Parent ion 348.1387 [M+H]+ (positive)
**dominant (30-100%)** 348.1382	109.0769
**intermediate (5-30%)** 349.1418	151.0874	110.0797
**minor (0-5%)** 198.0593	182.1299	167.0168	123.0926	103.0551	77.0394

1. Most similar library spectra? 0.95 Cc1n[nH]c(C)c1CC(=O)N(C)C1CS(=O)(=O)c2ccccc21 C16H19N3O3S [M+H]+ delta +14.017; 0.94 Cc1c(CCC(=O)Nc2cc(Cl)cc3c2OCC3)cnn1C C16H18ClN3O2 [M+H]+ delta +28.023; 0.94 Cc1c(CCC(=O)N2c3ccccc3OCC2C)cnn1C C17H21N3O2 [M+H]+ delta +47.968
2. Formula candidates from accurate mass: C17H21N3O3S (+3.1 ppm), C16H23ClFNO4 (+4.2 ppm), C9H17F4N7O3 (-4.3 ppm), C17H21F4NS (-4.8 ppm); 72 CHNOPSFCl formulas within 10 ppm
3. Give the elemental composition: C17H21N3O3S
4. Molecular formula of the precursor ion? C17H22N3O3S+
5. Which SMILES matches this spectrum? c1cccc2c1S(=O)(=O)CC2N(C)C(=O)CCc1c(C)n[nH]c1C
6. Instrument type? Bruker timsTOF Pro 2
7. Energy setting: stepped 20/40/60 eV
